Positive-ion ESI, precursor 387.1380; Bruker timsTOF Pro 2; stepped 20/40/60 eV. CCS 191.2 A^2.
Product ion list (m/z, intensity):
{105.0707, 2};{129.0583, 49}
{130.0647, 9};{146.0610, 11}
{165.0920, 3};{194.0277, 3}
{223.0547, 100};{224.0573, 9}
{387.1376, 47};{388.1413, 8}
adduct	[M+H]+
formula	C20H22N2O4S
smiles	COCC(c1ccc(OC)cc1)N(C)S(=O)(=O)c1cccc2cnccc12
name	N-[2-methoxy-1-(4-methoxyphenyl)ethyl]-N-methylisoquinoline-5-sulfonamide
